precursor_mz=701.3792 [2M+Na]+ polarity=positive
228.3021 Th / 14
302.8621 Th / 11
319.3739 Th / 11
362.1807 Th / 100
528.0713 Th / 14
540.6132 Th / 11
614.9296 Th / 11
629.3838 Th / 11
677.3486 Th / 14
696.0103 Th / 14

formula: C20H25N3O2
instrument: Bruker timsTOF Pro 2
collision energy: 40 eV
ccs: 255.0
